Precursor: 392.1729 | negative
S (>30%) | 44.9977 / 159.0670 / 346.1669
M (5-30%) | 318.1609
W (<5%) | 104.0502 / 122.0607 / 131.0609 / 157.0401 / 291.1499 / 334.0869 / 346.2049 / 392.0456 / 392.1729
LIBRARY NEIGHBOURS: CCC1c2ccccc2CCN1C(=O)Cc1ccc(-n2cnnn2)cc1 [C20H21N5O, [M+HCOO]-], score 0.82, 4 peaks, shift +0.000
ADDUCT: [M+HCOO]-
CANDIDATE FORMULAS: C20H21N5O (+0.3 ppm), C16H26FNO6 (+0.8 ppm), C20H29NS2 (+1.6 ppm), C13H27F2NO7 (-2.5 ppm), C11H27ClFN5O4 (+3.3 ppm); 20 CHNOPSFCl formulas within 5 ppm
FORMULA: C20H21N5O
NEUTRAL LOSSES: CH2O2 (formic acid from the adduct) to 346.1669
RDBE: 13
SMILES: CC1(c2ccccc2)CC(NC(=O)Cc2ccc(-n3cnnn3)cc2)C1
INSTRUMENT: Orbitrap ID-X
COLLISION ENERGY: NCE 15
